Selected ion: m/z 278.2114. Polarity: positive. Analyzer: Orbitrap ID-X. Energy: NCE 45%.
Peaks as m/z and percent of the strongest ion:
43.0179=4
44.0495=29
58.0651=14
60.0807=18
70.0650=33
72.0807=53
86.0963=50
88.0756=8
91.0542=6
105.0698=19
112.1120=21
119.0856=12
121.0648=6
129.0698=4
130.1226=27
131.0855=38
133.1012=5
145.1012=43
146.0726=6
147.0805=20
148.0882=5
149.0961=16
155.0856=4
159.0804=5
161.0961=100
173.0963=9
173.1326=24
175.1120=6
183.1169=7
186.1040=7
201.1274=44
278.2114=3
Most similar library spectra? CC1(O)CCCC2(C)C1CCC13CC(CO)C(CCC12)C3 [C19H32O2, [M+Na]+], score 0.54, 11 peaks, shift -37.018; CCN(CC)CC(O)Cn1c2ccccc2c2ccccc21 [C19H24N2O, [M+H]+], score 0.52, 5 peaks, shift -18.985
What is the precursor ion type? [M+H]+
Possible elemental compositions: C17H27NO2 (-0.2 ppm), C10H27N7S (-2.7 ppm), C12H28ClN5 (+2.9 ppm), C14H28FNO3 (-4.3 ppm)
So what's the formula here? C17H27NO2
Key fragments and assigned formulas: 161.0961 C11H13O+, 86.0963 C5H12N+, 72.0807 C4H10N+
What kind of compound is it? Benzenoids / Indanes
Structure, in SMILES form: Cc1ccc(OCC(O)C(C)NC(C)C)c2c1CCC2
Any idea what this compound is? Zenidolol
